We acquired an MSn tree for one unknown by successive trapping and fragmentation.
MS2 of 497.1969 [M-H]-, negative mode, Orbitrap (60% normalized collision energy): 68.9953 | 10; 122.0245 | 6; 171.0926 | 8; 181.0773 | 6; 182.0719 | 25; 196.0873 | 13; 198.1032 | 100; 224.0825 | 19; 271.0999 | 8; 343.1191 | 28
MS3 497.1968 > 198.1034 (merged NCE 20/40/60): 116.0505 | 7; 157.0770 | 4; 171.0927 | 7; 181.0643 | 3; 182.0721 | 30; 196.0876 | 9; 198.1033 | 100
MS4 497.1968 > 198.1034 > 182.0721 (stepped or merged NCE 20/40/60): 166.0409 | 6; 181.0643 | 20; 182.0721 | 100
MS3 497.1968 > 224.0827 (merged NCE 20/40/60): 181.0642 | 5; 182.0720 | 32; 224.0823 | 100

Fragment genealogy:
C32H25N4O2- -(C20H13NO2)-> C12H12N3- -(CH4)-> C11H8N3-
C32H25N4O2- -(C19H15NO)-> C13H10N3O-
formula: C32H26N4O2
class: Benzene and substituted derivatives / Anilides
smiles: c1(C(=O)N2CCc3[nH]c(C)nc3-c3ccccc32)ccc(NC(=O)c2ccccc2-c2ccccc2)cc1
name: Conivaptan
